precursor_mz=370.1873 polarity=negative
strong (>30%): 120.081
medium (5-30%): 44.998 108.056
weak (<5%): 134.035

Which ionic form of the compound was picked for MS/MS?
[M+HCOO]-
Proposed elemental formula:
C18H23N5O
Translate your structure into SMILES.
Cc1cc(C)cc(NC(=O)N(C)C2CN(c3ccc(C)nn3)C2)c1
Instrument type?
Orbitrap ID-X
Energy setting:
NCE 60%
